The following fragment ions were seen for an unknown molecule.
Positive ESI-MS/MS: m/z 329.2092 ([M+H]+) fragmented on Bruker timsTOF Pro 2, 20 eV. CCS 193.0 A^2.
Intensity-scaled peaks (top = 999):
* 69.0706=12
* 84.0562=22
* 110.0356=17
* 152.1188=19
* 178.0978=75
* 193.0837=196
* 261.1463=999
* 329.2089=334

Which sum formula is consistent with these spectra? C17H24N6O
What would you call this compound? 1-(1-cyclopentyl-1H-pyrazol-4-yl)-3-[1-(1-cyclopropylethyl)-1H-pyrazol-4-yl]urea
Deduced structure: c1nn(C2CCCC2)cc1NC(=O)Nc1cnn(C(C)C2CC2)c1
